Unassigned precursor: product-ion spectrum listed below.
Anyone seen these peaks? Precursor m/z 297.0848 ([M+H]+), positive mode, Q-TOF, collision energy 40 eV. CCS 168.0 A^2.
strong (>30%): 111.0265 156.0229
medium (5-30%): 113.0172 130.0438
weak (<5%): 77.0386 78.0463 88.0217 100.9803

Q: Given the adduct [M+H]+, what is the neutral mass? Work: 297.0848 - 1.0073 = 296.0775 Da.
Of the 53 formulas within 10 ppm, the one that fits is C12H16N4OS2 (+3.3 ppm, RDBE 7).
Fragment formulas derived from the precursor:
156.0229 C5H6N3OS+, loss of C7H11NS
130.0438 C4H8N3S+, loss of C8H9NOS
113.0172 C4H5N2S+, loss of C8H12N2OS
111.0265 C6H7S+, loss of C6H10N4OS
Output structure CCc1nnc(NC(=O)N(C)Cc2ccc(C)s2)s1, formula C12H16N4OS2.
